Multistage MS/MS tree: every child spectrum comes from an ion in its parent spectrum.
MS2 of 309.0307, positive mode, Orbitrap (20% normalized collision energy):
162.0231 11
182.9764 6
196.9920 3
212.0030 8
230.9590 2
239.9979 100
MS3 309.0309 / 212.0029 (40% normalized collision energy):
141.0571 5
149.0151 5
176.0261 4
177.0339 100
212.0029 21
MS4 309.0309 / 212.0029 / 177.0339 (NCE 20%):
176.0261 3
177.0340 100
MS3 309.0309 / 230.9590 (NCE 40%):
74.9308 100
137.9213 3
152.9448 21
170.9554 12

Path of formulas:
C13H11Cl2N4O+, minus C3H3N3O gives C10H8Cl2N+, minus Cl gives C10H8ClN+
{"adduct": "[M+H]+", "formula": "C13H10Cl2N4O", "smiles": "c1(Cl)ccc(Cl)c(-c2ccc(CNn3cnnc3)o2)c1", "name": "N-{[5-(2,5-dichlorophenyl)-2-furyl]methyl}-4H-1,2,4-triazol-4-amine"}
